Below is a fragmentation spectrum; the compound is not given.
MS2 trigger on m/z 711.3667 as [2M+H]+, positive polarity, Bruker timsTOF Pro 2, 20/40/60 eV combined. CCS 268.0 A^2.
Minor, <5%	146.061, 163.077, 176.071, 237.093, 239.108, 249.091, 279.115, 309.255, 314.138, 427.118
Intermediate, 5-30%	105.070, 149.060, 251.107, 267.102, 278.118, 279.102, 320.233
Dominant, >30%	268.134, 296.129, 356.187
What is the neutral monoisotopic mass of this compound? 355.1784. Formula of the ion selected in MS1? C42H51N2O8+. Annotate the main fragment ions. 356.187 C21H26NO4+; 296.129 C18H18NO3+; 279.102 C18H15O3+; 278.118 C18H16NO2+; 268.134 C17H18NO2+; 251.107 C17H15O2+; 149.060 C9H9O2+; 105.070 C8H9+. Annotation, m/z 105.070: C8H9+. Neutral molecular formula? C21H25NO4. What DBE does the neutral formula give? 10. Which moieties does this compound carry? amide, benzene ring. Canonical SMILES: c12cc(CC(=O)NCc3cccc(COC(C)C)c3)ccc1OCCO2.
